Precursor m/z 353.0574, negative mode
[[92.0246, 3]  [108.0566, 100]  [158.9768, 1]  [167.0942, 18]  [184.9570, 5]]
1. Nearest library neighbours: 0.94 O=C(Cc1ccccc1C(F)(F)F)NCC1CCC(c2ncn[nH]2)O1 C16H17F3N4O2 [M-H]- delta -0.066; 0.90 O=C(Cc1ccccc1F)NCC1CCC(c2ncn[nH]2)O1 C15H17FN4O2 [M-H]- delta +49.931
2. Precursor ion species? [M-H]-
3. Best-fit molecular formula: C15H16Cl2N4O2
4. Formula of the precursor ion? C15H15Cl2N4O2-
5. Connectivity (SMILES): O=C(Cc1cc(Cl)ccc1Cl)NCC1CCC(c2ncn[nH]2)O1
6. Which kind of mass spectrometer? Bruker timsTOF Pro 2
7. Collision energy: 60 eV
8. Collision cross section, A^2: 185.1
